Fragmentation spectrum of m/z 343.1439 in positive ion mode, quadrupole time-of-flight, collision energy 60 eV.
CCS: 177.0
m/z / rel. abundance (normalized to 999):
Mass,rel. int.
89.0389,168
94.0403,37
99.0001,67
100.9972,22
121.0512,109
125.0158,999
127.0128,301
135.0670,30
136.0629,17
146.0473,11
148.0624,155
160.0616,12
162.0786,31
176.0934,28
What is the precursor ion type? [M+H]+. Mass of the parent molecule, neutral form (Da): 342.1360. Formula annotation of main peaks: 148.0624 C6H6N5+, 125.0158 C7H6Cl+, 121.0512 C5H5N4+, 89.0389 C7H5+. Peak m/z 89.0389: C7H5+. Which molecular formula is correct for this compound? C17H19ClN6. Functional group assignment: tertiary amine; aniline nitrogen; benzene ring; aryl chloride. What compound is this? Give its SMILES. C1CN(c2nccn3cnnc23)CCCN1Cc1ccc(Cl)cc1.
